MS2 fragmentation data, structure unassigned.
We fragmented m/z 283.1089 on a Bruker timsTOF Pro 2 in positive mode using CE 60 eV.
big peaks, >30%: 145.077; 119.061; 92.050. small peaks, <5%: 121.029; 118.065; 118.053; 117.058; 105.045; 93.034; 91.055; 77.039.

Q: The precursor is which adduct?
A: [M+H]+
Q: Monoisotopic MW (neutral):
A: 282.1004
Q: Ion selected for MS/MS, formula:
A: C16H15N2O3+
Q: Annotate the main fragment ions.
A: 145.077 C9H9N2+, 119.061 C7H7N2+
Q: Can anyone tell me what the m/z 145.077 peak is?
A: C9H9N2+
Q: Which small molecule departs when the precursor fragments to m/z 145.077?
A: C7H6O3
Q: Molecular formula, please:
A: C16H14N2O3
Q: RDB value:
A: 11
Q: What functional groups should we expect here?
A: ester; phenol; benzene ring; pyridine; imidazole
Q: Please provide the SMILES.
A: Cc1cccn2cc(COC(=O)c3ccc(O)cc3)nc12
